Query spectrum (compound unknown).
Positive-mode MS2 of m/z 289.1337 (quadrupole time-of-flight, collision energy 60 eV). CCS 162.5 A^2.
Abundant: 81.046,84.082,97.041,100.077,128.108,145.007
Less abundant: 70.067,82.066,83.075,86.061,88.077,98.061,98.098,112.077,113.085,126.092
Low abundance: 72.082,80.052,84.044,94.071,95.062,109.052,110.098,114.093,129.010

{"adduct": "[M+H]+", "formula": "C11H20N4O3S", "smiles": "CC(CN1CCOCC1)NS(=O)(=O)c1cnn(C)c1"}
